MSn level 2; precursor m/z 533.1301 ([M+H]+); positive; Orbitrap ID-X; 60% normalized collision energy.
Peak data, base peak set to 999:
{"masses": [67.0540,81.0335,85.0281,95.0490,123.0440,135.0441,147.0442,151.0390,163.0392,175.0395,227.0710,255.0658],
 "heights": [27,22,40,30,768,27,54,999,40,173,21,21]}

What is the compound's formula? C25H24O13. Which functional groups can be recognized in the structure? carboxylic acid, ester, alcohol, glycoside, benzene ring. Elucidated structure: O=C(O)CC(=O)OCC1OC(Oc2ccc3c(c2)OCC2c4cc5c(cc4OC32)OCO5)C(O)C(O)C1O. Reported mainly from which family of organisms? Fabaceae.
